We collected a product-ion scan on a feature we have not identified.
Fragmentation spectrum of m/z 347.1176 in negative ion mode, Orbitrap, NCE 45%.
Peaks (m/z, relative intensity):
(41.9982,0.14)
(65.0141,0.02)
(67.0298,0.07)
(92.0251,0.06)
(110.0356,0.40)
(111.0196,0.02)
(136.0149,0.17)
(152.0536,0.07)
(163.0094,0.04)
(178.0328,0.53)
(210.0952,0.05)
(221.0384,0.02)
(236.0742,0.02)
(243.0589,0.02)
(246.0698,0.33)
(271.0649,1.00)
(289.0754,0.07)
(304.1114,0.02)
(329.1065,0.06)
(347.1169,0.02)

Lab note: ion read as [M-H]-, so M = 347.1176 + 1.0073 = 348.1249 Da.
Within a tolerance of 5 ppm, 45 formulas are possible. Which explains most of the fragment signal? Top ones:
C11H21ClN8OS +0.3 ppm, 94%
C10H21N8O2PS +0.9 ppm, 100%
C13H18F2N4O5 +1.0 ppm, 76%
C16H20N4O3S -2.1 ppm, 100%
C10H19F3N4O6 -2.3 ppm, 75%
Tied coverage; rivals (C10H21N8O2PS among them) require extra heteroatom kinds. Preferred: C16H20N4O3S, -2.1 ppm, RDBE 9.
Explaining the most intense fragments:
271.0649 C13H11N4OS-, loss of C3H8O2
246.0698 C12H12N3OS-, loss of C4H7NO2
178.0328 C9H8NOS-, loss of C7H11N3O2
110.0356 C4H4N3O-, loss of C12H15NO2S
41.9982 CNO-, loss of C15H19N3O2S; cyanate
Substructures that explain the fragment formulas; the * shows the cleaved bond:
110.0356 *NC(=O)c1ccn[nH]1
The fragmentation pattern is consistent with CC1(C)Cc2c(sc(NC(=O)c3ccn[nH]3)c2C(N)=O)C(C)(C)O1, formula C16H20N4O3S.
